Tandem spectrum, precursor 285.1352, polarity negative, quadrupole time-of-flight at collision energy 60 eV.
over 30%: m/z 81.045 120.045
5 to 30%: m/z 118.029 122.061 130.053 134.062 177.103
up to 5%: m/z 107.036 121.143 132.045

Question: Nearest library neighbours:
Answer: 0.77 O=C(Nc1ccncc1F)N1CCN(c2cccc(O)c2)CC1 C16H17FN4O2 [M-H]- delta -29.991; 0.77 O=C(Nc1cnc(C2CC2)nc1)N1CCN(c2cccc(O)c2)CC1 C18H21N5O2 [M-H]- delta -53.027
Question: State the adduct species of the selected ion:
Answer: [M-H]-
Question: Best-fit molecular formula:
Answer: C15H18N4O2
Question: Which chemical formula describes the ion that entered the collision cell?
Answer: C15H17N4O2-
Question: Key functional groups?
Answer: amide, phenol, aniline nitrogen, benzene ring, piperazine, imidazole
Question: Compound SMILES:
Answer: Cc1nc(C(=O)N2CCN(c3cccc(O)c3)CC2)c[nH]1
Question: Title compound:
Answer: 3-[4-(2-methyl-1H-imidazole-4-carbonyl)piperazin-1-yl]phenol
